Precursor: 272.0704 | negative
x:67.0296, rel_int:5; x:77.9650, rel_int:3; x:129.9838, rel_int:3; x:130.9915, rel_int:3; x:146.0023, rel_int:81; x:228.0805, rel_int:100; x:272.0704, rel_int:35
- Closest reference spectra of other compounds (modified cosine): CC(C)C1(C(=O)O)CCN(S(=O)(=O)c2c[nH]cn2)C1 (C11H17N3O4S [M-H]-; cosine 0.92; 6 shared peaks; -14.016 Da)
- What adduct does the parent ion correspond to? [M-H]-
- What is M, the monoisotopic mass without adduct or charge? 273.0783
- Possible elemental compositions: C8H17F2N3OS2 (-1.6 ppm), C10H15N3O4S (-2.4 ppm), C12H16ClNO4 (+3.3 ppm); 18 CHNOPSFCl formulas within 5 ppm
- Neutral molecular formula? C10H15N3O4S
- Can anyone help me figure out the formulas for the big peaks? 228.0805 C9H14N3O2S-, 146.0023 C3H4N3O2S-, 67.0296 C3H3N2-
- Known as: 3-ethyl-1-(1H-imidazole-4-sulfonyl)pyrrolidine-3-carboxylic acid
- Structural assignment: CCC1(C(=O)O)CCN(S(=O)(=O)c2cnc[nH]2)C1
- Instrument: Orbitrap ID-X
- Energy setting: NCE 30
